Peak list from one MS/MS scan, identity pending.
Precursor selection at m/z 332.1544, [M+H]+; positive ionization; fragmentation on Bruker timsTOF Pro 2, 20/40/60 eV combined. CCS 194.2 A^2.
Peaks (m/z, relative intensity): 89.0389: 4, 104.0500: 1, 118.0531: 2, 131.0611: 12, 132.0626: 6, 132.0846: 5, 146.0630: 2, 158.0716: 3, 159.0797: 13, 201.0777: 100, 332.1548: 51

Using [M+H]+, the arithmetic 332.1544 - 1.0073 gives 331.1471 Da for M.
43 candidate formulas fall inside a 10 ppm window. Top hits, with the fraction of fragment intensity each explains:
C16H21N5OS +1.3 ppm, 100%
C11H16F3N9 -2.9 ppm, 96%
C14H26N3O2PS -3.7 ppm, 98%
C16H18FN5O2 +8.1 ppm, 97%
Best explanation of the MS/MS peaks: C16H21N5OS (+1.3 ppm, RDBE 9).
Going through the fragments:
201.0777 C10H9N4O+, loss of C6H13NS
158.0716 C9H8N3+, loss of C7H14N2OS
132.0846 C6H14NS+, loss of C10H8N4O
131.0611 C8H7N2+, loss of C8H15N3OS
89.0389 C7H5+, loss of C9H17N5OS
Parts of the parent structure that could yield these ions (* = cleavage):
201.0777 *C(=O)NCc1ccc(-n2cncn2)cc1
158.0716 *Cc1ccc(-n2cncn2)cc1
132.0846 *N1CCSC(CC)C1
89.0389 *Cc1ccc(*)cc1
Structure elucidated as CCC1CN(C(=O)NCc2ccc(-n3cncn3)cc2)CCS1; its formula is C16H21N5OS.
